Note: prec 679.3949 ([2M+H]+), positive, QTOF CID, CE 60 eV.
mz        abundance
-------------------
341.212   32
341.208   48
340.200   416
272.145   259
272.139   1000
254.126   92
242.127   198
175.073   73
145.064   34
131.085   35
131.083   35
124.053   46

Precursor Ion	C40H51N6O4+
Formula	C20H25N3O2
Name	N-(1-cyclopentyl-5-methyl-1H-pyrazol-4-yl)-3-(oxolan-3-yl)benzamide
Smiles	Cc1c(NC(=O)c2cccc(C3CCOC3)c2)cnn1C1CCCC1
